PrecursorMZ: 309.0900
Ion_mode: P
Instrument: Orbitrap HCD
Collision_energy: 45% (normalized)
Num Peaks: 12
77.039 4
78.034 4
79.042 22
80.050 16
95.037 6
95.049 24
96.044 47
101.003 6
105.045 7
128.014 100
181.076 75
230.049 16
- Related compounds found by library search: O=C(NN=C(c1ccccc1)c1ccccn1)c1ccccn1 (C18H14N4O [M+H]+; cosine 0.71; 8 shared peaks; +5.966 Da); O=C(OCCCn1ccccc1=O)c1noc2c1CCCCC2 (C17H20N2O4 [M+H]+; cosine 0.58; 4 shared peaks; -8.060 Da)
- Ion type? [M+H]+
- Monoisotopic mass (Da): 308.0829
- Formula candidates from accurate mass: C17H13ClN4 (-0.5 ppm), C15H9FN6O (+1.7 ppm), C14H22ClFS2 (-2.7 ppm), C14H19ClF2OS (+4.6 ppm); 34 CHNOPSFCl formulas within 5 ppm
- what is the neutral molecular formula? C17H13ClN4
- Assign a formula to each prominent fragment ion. 230.049 C12H9ClN3+, 181.076 C12H9N2+, 128.014 C5H5ClN2+, 105.045 C6H5N2+, 80.050 C5H6N+, 79.042 C5H5N+, 78.034 C5H4N+, 77.039 C6H5+
- What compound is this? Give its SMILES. c1(NN=C(c2ccccc2)c2ccccn2)ccc(Cl)cn1
- What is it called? JIB 04
